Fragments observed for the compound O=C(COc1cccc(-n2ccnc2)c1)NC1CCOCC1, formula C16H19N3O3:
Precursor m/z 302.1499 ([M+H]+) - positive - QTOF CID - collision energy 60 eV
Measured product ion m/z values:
132.069 (100, C8H8N2+), 131.061 (25, C8H7N2+), 161.071 (25, C9H9N2O+), 104.050 (18, C7H6N+), 160.064 (15, C9H8N2O+), 173.071 (12, C10H9N2O+), 105.057 (7, C7H7N+), 116.050 (7, C8H6N+), 106.052 (6), 120.045 (5, C7H6NO+), 144.068 (5, C9H8N2+), 145.075 (4, C9H9N2+), 77.039 (4, C6H5+), 143.061 (3, C9H7N2+), 107.050 (3, C7H7O+), 106.066 (3, C7H8N+)
